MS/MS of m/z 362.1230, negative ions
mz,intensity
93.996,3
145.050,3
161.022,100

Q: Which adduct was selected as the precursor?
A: [M+HCOO]-
Q: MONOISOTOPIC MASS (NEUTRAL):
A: 317.1239
Q: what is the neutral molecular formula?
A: C15H18F3NO3
Q: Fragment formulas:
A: 161.022 C7H4F3O-
Q: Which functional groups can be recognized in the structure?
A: amide, alcohol, benzene ring, trifluoromethyl
Q: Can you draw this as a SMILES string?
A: O=C(NCC(O)COc1ccc(C(F)(F)F)cc1)C1CCC1
Q: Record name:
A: N-{2-hydroxy-3-[4-(trifluoromethyl)phenoxy]propyl}cyclobutanecarboxamide
Q: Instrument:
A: Bruker timsTOF Pro 2
Q: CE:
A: 40 eV
Q: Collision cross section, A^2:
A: 183.0
